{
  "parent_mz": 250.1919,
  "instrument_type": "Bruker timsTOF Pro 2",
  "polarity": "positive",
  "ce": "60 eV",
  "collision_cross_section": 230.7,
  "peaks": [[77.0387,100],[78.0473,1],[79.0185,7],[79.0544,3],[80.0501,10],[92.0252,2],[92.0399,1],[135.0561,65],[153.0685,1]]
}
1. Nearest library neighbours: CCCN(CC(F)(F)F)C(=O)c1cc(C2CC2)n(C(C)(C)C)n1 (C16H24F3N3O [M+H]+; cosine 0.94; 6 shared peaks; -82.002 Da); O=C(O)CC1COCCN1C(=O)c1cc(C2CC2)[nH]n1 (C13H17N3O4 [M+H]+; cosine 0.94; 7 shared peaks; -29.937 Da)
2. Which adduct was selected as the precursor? [M+H]+
3. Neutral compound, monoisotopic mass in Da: 249.1841
4. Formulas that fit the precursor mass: C14H23N3O (+2.1 ppm), C11H24FN3O2 (-2.5 ppm), C12H28NO2P (-4.6 ppm), C13H28ClNO (-5.3 ppm), C7H20FN9 (+8.2 ppm)
5. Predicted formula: C14H23N3O
6. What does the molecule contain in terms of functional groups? amide; pyrazole
7. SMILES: CCN(C)C(=O)c1cc(C2CC2)nn1C(C)(C)C
